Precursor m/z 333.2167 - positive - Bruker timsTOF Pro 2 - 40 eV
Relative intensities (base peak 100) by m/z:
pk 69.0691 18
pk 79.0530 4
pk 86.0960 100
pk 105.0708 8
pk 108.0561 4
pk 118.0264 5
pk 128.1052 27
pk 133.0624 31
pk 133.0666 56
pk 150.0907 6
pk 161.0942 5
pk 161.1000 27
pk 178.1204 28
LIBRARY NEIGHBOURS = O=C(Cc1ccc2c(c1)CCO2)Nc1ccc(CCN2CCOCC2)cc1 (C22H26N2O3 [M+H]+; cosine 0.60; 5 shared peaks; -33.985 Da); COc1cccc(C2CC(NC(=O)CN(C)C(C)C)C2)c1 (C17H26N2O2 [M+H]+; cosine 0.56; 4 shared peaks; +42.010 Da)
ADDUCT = [M+H]+
CANDIDATE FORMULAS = C13H29N6O2P (+1.4 ppm), C19H28N2O3 (-1.7 ppm), C14H28F4N2O2 (+2.2 ppm), C17H25FN6 (-9.2 ppm); 18 CHNOPSFCl formulas within 10 ppm
FORMULA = C19H28N2O3
PRECURSOR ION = C19H29N2O3+
FRAGMENTS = 178.1204 C11H16NO+; 128.1052 C7H14NO+; 86.0960 C5H12N+
RDBE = 7
SMILES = CCOc1ccc(C2CC2NC(=O)C(NC(C)=O)C(C)(C)C)cc1
